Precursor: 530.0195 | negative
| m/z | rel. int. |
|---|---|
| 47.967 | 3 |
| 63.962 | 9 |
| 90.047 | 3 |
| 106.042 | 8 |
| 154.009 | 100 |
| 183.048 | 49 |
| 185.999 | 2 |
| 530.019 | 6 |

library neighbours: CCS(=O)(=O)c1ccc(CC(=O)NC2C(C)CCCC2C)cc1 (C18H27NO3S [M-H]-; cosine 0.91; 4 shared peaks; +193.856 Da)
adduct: [M-H]-
formula: C23H18Cl2F3NO4S
fragments: 183.048 C9H11O2S-; 90.047 C7H6-; 63.962 O2S-
rdbe: 13
smiles: CCS(=O)(=O)c1ccc(CC(=O)Nc2cc(Cl)c(-c3ccccc3OC(F)(F)F)c(Cl)c2)cc1
instrument: Orbitrap ID-X, MSn scans merged into one pseudo-MS2
collision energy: merged NCE 20/30/40/60
